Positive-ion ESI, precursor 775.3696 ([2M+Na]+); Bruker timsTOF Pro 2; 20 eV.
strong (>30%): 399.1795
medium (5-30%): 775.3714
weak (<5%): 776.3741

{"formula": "C22H24N4O2", "precursor_ion": "C44H48N8NaO4+", "fragments": "399.1795 C22H24N4NaO2+"}
